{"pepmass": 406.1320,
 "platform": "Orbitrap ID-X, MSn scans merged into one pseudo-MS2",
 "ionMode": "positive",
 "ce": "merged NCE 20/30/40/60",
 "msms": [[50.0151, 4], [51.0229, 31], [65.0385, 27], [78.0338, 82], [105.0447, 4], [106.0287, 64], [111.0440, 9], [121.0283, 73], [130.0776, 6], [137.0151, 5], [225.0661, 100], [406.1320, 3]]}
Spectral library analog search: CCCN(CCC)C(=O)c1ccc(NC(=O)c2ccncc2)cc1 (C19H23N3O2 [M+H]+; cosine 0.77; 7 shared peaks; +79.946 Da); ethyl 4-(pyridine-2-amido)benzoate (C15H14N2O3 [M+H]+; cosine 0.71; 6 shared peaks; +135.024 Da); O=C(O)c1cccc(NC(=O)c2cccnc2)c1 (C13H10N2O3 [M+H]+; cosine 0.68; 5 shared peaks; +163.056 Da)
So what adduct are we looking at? [M+H]+
What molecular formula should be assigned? C23H20ClN3O2
Double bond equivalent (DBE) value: 15
Connectivity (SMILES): O=C(NCC1(c2ccc(Cl)cc2)CC1)c1ccc(NC(=O)c2ccncc2)cc1
